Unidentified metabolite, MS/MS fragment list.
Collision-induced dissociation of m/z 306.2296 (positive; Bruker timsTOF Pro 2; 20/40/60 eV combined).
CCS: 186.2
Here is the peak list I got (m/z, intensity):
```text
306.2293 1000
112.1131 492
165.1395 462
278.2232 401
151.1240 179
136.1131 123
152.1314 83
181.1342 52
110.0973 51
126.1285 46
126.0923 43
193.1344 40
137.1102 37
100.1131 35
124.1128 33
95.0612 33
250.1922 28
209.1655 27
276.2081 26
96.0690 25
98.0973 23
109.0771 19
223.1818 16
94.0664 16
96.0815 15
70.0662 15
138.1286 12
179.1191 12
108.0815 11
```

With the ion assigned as [M+H]+, the free molecule has mass 306.2296 - 1.0073 = 305.2223.
Of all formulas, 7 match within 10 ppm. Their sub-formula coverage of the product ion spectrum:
C13H28FN5O2 -1.2 ppm, 59%
C16H27N5O +2.5 ppm, 98%
C14H32N3O2P -2.9 ppm, 40%
C15H32ClN3O -3.5 ppm, 27%
C13H31N5OS -8.5 ppm, 39%
Given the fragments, C16H27N5O is the most plausible formula (+2.5 ppm; RDBE 6).
Explained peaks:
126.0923 C7H12NO+, loss of C9H16N4
112.1131 C7H14N+, loss of C9H14N4O
110.0973 C7H12N+, loss of C9H16N4O
100.1131 C6H14N+, loss of C10H14N4O
Pieces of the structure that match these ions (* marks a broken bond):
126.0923 *CC(=O)NCC1CCC1
112.1131 *CN1CCC(C)CC1
110.0973 *CN1CCC(C)CC1
100.1131 *N1CCC(C)CC1
Identified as CC1CCN(Cc2cn(CC(=O)NCC3CCC3)nn2)CC1 (molecular formula C16H27N5O).
